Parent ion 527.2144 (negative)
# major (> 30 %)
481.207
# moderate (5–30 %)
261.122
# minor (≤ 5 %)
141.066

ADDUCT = [M+HCOO]-
CANDIDATE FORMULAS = C25H30N4O6 (-0.7 ppm), C18H36ClN6O5P (-2.4 ppm), C21H37F2N2O4PS (-3.7 ppm); 119 CHNOPSFCl formulas within 5 ppm
FORMULA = C25H30N4O6
PRECURSOR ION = C26H31N4O8-
FRAGMENTS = 481.207 C25H29N4O6-
SMILES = COc1cc2ncn(CC(=O)NC(C(=O)NCCc3ccc(O)cc3)C(C)C)c(=O)c2cc1OC
INSTRUMENT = Orbitrap ID-X
COLLISION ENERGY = 15% (normalized)
